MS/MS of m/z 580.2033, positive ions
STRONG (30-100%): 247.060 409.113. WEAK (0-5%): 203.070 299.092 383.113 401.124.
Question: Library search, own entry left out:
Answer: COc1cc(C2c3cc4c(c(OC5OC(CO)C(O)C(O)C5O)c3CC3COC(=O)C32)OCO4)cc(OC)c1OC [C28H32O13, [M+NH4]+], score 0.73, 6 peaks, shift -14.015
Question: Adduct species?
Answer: [M+NH4]+
Question: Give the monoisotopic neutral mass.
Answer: 562.1686
Question: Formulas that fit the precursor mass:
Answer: C17H32Cl2F4N6O6 (-0.3 ppm), C23H30Cl2F6N4O (-1.1 ppm), C27H30O13 (+1.5 ppm); 350 CHNOPSFCl formulas within 5 ppm
Question: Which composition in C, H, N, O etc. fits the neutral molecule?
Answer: C27H30O13
Question: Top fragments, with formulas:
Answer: 409.113 C19H21O10+, 383.113 C21H19O7+, 247.060 C13H11O5+
Question: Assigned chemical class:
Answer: Lignans, neolignans and related compounds > Lignan glycosides
Question: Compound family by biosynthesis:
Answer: Shikimates and Phenylpropanoids; Lignans; Arylnaphthalene and aryltetralin lignans
Question: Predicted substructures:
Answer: lactone; phenol; alcohol; methoxy; glycoside; benzene ring
Question: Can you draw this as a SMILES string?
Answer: COc1cc(C2c3cc4c(c(OC5OC(CO)C(O)C(O)C5O)c3CC3COC(=O)C32)OCO4)cc(OC)c1O
Question: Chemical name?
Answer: alpha-peltatin-beta-D-glucoside
Question: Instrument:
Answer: Orbitrap ID-X
Question: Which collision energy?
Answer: NCE 20%
